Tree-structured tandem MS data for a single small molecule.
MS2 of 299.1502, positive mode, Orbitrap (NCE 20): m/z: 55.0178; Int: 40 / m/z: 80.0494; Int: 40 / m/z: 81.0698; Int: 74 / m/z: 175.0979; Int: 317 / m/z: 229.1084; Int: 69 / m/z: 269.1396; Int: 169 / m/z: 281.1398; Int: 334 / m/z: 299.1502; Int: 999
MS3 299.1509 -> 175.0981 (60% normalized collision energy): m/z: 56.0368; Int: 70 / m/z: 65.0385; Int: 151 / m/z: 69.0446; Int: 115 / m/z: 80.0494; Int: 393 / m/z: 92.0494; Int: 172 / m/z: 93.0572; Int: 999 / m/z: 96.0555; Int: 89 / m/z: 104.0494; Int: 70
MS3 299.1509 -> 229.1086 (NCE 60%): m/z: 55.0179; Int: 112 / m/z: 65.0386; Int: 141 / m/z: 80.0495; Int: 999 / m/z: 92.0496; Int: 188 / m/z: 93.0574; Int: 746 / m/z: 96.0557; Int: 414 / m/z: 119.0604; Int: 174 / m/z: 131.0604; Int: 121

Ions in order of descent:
C16H19N4O2+ -(C7H8O2)-> C9H11N4+
C16H19N4O2+ -(C4H6O)-> C12H13N4O+
adduct	[M+H]+
formula	C16H18N4O2
smiles	O=C(Nc1cnn(Cc2ccncc2)c1)C1CC12CCOC2
